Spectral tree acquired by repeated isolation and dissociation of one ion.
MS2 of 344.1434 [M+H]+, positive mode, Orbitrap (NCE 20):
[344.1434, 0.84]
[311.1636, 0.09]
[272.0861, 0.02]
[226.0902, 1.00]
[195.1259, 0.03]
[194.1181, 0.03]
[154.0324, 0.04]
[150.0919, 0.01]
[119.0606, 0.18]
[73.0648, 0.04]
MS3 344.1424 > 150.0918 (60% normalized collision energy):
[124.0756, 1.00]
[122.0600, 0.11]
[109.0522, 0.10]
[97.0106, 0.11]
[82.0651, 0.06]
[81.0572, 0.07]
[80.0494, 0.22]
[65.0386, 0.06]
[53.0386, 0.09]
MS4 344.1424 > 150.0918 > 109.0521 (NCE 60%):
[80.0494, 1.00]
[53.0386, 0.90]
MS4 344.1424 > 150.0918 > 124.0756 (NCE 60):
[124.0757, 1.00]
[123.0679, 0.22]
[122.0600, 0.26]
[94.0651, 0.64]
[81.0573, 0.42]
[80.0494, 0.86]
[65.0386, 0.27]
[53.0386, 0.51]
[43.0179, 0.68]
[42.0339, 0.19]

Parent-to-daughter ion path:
C18H22N3O2S+ -(C9H10N2OS)-> C9H12NO+ -(C3H5)-> C6H7NO+
C18H22N3O2S+ -(C9H10N2OS)-> C9H12NO+ -(C2H2)-> C7H10NO+
Molecular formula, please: C18H21N3O2S. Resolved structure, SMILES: COCCCOc1ccnc(CSc2nc3ccccc3[nH]2)c1C.
